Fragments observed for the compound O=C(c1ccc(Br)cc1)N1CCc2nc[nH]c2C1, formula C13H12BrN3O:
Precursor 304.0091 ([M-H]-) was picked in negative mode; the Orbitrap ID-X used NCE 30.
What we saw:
mzs = { 41.998,78.919,93.045,148.050,197.955,285.997,304.008 };
intensities = { 12,3,13,2,100,3,7 };
